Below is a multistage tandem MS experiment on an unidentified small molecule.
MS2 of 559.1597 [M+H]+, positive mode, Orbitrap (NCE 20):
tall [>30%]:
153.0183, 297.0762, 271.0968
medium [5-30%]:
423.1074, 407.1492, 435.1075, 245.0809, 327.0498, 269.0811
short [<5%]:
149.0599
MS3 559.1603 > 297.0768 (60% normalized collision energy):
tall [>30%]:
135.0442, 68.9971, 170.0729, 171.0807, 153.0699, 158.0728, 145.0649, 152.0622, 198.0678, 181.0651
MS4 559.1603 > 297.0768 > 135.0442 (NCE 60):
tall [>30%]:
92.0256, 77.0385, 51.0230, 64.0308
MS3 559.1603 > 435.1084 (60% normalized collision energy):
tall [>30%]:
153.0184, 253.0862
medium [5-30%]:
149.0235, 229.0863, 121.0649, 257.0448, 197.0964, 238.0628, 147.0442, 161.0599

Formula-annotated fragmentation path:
C31H27O10+ -(C14H14O5)-> C17H13O5+ -(C9H6O3)-> C8H7O2+
C31H27O10+ -(C7H8O2)-> C24H19O8+
{"formula": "C31H26O10", "smiles": "COc1ccc(C2Oc3cc(O)cc(O)c3C(=O)C2c2c(O)cc3c(c2O)CC(O)C(c2ccc(O)cc2)O3)cc1"}
